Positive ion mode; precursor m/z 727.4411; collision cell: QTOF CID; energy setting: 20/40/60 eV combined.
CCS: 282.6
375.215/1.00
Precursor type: [2M+Na]+
If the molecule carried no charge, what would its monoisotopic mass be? 352.2263
Molecular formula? C21H28N4O
